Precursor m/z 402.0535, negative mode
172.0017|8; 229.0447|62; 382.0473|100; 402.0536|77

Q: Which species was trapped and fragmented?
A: [M-H]-
Q: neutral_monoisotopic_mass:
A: 403.0602
Q: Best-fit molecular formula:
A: C19H12F3N3O2S
Q: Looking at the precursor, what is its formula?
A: C19H11F3N3O2S-
Q: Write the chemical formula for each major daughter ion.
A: 382.0473 C19H10F2N3O2S-; 172.0017 C7HF3NO-
Q: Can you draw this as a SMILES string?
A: Cc1nc(-c2ccco2)nc2sc(C(=O)Nc3ccc(F)c(F)c3F)c(C)c12
Q: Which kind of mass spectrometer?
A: Bruker timsTOF Pro 2
Q: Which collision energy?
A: 20 eV
Q: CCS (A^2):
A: 191.5
